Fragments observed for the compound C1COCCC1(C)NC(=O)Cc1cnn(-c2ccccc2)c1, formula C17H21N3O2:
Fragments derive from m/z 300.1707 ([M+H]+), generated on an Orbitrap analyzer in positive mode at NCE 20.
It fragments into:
99.080[5]
157.076[5]
185.071[7]
202.098[100]
300.171[10]
